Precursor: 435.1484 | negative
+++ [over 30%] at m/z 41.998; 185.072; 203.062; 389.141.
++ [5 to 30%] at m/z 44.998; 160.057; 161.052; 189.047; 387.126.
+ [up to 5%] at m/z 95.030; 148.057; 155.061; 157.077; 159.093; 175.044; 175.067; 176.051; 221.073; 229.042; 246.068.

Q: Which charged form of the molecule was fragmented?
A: [M+HCOO]-
Q: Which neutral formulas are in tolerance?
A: C16H33Cl2O4P (+2.2 ppm), C22H19FN4O2 (+2.5 ppm), C18H24F2O7 (+3.0 ppm), C19H23ClF4N2 (+4.1 ppm); 61 CHNOPSFCl formulas within 5 ppm
Q: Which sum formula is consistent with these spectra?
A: C22H19FN4O2
Q: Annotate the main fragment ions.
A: 389.141 C22H18FN4O2-, 203.062 C11H8FN2O-, 189.047 C10H6FN2O-, 185.072 C11H9N2O-, 41.998 CNO-
Q: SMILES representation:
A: C(C(=O)NCCc1c[nH]c2ccccc12)n1cnc(-c2ccc(F)cc2)cc1=O
Q: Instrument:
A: Orbitrap ID-X, MSn scans merged into one pseudo-MS2
Q: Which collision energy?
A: NCE 15/20/40/60 merged
